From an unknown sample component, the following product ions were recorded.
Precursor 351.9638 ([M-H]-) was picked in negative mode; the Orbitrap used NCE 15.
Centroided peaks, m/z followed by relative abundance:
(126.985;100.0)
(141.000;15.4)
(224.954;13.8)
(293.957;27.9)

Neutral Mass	352.9721
Precursor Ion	C14H11BrNO3S-
Fragments	224.954 C9H6BrO2-; 141.000 C6H5O2S-; 126.985 C5H3O2S-
Formula	C14H12BrNO3S
Rdbe	9
Groups	ester, amide, benzene ring, thiophene, aryl bromide
Smiles	O=C(COC(=O)c1ccsc1)NCc1ccc(Br)cc1
